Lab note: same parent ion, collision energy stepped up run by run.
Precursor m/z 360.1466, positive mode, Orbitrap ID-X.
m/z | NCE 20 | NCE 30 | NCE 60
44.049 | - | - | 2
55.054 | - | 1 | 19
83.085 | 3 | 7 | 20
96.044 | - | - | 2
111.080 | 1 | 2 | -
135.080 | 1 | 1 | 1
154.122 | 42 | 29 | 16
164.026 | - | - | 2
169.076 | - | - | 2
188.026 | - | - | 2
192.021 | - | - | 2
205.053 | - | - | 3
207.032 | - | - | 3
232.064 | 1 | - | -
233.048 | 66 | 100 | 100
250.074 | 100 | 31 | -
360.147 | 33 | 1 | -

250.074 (C12H13ClN3O+) is most intense at low collision energy but is overtaken by 233.048 (C12H10ClN2O+) at high collision energy.
Adduct: [M+H]+
Fragments: 250.074 C12H13ClN3O+, 233.048 C12H10ClN2O+, 154.122 C9H16NO+, 83.085 C6H11+, 55.054 C4H7+
Formula: C19H22ClN3O2
Smiles: O=C(CC1CCCC1)NCCn1nc(-c2ccc(Cl)cc2)ccc1=O
